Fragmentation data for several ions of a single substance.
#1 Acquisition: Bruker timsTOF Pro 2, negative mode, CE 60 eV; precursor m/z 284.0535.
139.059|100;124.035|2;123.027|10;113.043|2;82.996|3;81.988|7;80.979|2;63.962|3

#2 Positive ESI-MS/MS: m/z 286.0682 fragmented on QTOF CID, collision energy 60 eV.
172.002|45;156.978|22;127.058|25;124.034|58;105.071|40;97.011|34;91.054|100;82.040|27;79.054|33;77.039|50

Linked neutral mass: 285.0608 from 284.0535 as [M-H]-, 285.0609 from 286.0682 as [M+H]+
Formula:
C11H15N3O2S2
Base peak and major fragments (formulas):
from the [M+H]+ precursor, 156.978 C6H5OS2+, 127.058 C7H11S+, 124.034 C7H8S+, 82.040 C3H4N3+
Elucidated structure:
O=S(=O)(Nc1cn[nH]c1)c1ccc(C(C)(C)C)s1
